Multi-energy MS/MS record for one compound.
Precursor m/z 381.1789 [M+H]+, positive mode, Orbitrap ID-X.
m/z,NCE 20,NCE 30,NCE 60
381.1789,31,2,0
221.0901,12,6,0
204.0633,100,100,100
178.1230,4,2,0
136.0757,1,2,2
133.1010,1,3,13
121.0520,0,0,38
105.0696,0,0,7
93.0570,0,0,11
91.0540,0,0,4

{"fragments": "221.0901 C9H12F3N2O+; 204.0633 C9H9F3NO+; 133.1010 C10H13+; 121.0520 C7H7NO+; 93.0570 C6H7N+", "formula": "C20H23F3N2O2", "smiles": "CC(C)c1ccc(CC(=O)NC(C)c2ccc(OCC(F)(F)F)cn2)cc1"}
